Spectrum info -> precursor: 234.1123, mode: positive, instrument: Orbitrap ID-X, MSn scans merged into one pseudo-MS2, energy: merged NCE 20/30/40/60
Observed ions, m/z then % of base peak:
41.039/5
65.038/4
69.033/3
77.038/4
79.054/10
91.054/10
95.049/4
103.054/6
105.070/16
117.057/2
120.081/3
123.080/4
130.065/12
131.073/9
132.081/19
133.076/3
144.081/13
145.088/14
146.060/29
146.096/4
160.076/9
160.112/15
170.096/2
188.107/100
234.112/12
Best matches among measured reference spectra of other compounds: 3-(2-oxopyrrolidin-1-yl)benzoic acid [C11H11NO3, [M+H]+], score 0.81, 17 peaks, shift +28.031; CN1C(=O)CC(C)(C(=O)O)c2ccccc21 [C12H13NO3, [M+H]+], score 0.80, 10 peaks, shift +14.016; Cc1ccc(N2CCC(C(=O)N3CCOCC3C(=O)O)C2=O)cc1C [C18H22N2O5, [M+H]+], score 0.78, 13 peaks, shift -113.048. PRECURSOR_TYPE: [M+H]+. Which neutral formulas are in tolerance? C11H17F2NS (+0.2 ppm), C13H15NO3 (-0.7 ppm), C8H16ClN5O (+2.9 ppm), C6H15N7OS (-3.7 ppm), C7H16N5O2P (+3.7 ppm); 6 CHNOPSFCl formulas within 5 ppm. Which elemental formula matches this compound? C13H15NO3. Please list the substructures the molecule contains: carboxylic acid, lactam, benzene ring. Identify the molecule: 1-(3,4-dimethylphenyl)-2-oxopyrrolidine-3-carboxylic acid. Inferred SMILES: Cc1ccc(N2CCC(C(=O)O)C2=O)cc1C.
